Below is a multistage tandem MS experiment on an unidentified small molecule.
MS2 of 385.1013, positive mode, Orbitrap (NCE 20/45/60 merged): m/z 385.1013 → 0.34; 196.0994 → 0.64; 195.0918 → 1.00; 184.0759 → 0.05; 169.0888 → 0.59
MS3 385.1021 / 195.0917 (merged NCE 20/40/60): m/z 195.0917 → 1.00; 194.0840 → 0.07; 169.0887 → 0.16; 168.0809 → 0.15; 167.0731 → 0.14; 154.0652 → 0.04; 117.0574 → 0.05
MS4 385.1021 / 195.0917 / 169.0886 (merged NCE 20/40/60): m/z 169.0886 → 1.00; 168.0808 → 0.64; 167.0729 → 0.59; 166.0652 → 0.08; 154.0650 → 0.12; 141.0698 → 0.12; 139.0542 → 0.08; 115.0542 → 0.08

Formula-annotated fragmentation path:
C20H18FN2O3S+, minus C7H7FO3S gives C13H11N2+, minus CN gives C12H11N+
{"adduct": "[M+H]+", "formula": "C20H17FN2O3S", "smiles": "COc1ccc(F)cc1S(=O)(=O)N1CCc2cc(-c3ccncc3)ccc21"}
